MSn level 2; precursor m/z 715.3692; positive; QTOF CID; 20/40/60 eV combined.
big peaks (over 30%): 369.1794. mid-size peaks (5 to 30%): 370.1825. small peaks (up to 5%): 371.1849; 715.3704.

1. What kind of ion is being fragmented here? [2M+Na]+
2. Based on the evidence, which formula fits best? C19H26N2O4
